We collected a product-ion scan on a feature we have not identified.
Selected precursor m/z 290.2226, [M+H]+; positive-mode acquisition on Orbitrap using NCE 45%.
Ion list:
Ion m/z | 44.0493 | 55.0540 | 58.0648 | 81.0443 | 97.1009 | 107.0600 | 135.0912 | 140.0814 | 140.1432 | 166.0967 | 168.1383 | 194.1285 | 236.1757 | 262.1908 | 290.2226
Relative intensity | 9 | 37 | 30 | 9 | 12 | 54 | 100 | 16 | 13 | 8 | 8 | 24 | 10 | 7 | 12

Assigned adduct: [M+H]+. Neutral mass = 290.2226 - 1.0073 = 289.2153 Da.
Mass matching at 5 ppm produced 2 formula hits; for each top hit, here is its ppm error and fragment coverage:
C17H27N3O -0.3 ppm, 100%
C14H28FN3O2 -4.3 ppm, 32%
The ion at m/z 262.1908 discriminates the candidates: C17H27N3O gives C15H24N3O+, while C14H28FN3O2 offers no subformula.
Note: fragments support C17H27N3O best. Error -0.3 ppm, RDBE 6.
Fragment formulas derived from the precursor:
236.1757 C13H22N3O+, loss of C4H6
194.1285 C10H16N3O+, loss of C7H12
140.1432 C9H18N+, loss of C8H10N2O
140.0814 C6H10N3O+, loss of C11H18
135.0912 C8H11N2+, loss of C9H17NO
107.0600 C6H7N2+, loss of C11H21NO
97.1009 C7H13+, loss of C10H15N3O
58.0648 C3H8N+, loss of C14H20N2O
55.0540 C4H7+, loss of C13H21N3O
Annotated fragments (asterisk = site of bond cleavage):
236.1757 *c1cnn(CC(=O)N(C)CC2CCCCC2)c1
194.1285 *N(C)C(=O)Cn1cc(C2CCC2)cn1
140.0814 *c1cnn(CC(=O)N(*)C)c1
135.0912 *Cn1cc(C2CCC2)cn1
Everything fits CN(CC1CCCCC1)C(=O)Cn1cc(C2CCC2)cn1, a C17H27N3O molecule.
